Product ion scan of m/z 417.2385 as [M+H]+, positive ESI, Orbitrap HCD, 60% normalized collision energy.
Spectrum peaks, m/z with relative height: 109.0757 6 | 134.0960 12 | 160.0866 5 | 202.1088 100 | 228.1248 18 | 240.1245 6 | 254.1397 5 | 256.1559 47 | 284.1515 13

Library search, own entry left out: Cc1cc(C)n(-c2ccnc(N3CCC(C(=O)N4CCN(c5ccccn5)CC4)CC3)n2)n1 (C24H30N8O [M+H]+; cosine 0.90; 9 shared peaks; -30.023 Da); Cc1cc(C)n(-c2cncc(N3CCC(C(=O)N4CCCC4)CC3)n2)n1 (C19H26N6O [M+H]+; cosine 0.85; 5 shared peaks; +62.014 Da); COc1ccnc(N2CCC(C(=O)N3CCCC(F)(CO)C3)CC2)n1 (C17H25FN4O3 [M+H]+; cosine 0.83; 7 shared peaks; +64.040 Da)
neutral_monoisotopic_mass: 416.2325
Deduce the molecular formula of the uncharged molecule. C24H28N6O
Assign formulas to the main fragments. 256.1559 C14H18N5+, 254.1397 C14H16N5+, 240.1245 C13H14N5+, 228.1248 C12H14N5+, 202.1088 C10H12N5+, 160.0866 C9H10N3+, 134.0960 C9H12N+, 109.0757 C6H9N2+
Proposed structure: Cc1cc(C)n(-c2ccnc(N3CCC(C(=O)N4CCc5ccccc5C4)CC3)n2)n1
Name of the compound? 2-{1-[4-(3,5-DIMETHYL-1H-PYRAZOL-1-YL)PYRIMIDIN-2-YL]PIPERIDINE-4-CARBONYL}-1,2,3,4-TETRAHYDROISOQUINOLINE
